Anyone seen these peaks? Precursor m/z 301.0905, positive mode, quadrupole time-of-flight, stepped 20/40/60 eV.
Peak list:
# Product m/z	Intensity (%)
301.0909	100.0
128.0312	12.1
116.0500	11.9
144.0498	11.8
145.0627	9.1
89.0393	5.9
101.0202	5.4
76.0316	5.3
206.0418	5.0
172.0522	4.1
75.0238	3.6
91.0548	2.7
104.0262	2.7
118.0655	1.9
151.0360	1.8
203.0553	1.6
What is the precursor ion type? [M+H]+
Anyone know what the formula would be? C15H10F2N4O
SMILES: c1c(C(=O)Nc2ccc(F)cc2F)cccc1-n1ccnn1
